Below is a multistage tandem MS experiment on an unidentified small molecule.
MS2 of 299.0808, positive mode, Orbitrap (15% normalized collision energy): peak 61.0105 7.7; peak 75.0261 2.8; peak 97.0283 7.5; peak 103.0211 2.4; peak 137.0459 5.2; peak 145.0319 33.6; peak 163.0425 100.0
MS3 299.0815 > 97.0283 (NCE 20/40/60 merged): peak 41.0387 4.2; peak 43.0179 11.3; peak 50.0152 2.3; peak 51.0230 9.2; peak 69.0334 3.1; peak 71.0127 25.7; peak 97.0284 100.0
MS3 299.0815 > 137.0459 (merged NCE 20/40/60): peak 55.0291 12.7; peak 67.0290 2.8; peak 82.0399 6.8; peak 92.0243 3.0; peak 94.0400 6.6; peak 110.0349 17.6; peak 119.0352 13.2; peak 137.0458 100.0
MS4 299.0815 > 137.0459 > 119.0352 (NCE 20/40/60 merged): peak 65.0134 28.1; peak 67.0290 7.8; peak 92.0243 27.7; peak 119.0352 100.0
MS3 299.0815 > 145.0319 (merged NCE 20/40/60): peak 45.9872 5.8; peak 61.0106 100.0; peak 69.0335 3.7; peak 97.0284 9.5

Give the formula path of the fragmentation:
C11H15N4O4S+ -(C6H10N4O2S)-> C5H5O2+
C11H15N4O4S+ -(C6H10O3S)-> C5H5N4O+ -(H2O)-> C5H3N4+
C11H15N4O4S+ -(C5H6N4O2)-> C6H9O2S+
{"adduct": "[M+H]+", "formula": "C11H14N4O4S", "name": "5'-Methylthioinosine", "smiles": "[nH]1cnc(=O)c2ncn(C3OC(CSC)C(O)C3O)c12"}
